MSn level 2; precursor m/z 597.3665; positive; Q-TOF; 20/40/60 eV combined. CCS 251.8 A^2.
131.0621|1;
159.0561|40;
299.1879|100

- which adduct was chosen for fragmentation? [2M+H]+
- Which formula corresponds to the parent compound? C17H22N4O
- What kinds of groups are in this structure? amide, tertiary amine, benzene ring, piperidine, piperazine, imidazole
- Connectivity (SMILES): Cn1cnc2cc(C(=O)N3CCN4CCCCC4C3)ccc21
